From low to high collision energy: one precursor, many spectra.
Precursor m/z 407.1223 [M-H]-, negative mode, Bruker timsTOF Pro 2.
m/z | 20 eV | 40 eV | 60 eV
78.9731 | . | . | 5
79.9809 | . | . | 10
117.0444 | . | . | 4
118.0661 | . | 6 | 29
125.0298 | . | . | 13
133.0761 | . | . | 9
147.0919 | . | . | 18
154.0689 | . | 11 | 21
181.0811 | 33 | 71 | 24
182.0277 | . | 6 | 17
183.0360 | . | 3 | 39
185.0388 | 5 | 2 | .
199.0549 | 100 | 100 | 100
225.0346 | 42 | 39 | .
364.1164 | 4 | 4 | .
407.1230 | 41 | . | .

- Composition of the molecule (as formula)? C18H24N4O3S2
- Connectivity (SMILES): CCC1CCc2nc(NC(=O)NCc3ccc(S(N)(=O)=O)cc3C)sc2C1
- Which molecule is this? 3-(6-ethyl-4,5,6,7-tetrahydro-1,3-benzothiazol-2-yl)-1-[(2-methyl-4-sulfamoylphenyl)methyl]urea
